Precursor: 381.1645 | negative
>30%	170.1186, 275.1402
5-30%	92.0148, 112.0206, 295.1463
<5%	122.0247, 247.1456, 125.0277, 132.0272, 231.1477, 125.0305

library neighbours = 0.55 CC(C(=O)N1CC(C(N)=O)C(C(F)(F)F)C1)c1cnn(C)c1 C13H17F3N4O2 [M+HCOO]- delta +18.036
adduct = [M+HCOO]-
candidate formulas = C15H23F3N2O3 (+0.7 ppm), C11H25N6O4P (-3.5 ppm), C12H24N4O7 (+5.3 ppm), C15H26ClF5 (+5.9 ppm), C17H24N2O5 (-6.6 ppm); 39 CHNOPSFCl formulas within 10 ppm
formula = C15H23F3N2O3
smiles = CC(C)(C(=O)N1CC(C(N)=O)C(C(F)(F)F)C1)C1CCOCC1
instrument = Bruker timsTOF Pro 2
collision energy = 40 eV
ccs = 177.6
